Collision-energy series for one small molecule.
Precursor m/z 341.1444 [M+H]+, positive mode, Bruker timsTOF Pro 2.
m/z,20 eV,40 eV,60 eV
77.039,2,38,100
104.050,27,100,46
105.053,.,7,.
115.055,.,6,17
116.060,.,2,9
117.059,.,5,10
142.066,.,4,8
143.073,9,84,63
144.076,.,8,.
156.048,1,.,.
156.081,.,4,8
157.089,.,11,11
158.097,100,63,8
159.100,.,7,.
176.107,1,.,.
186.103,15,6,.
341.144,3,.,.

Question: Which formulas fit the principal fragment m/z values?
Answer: 186.103 C11H12N3+; 77.039 C6H5+
Question: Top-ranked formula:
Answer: C18H20N4OS
Question: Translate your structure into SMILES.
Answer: CC(C(=O)NC(C)(C)c1cn(-c2ccccc2)nn1)c1cccs1
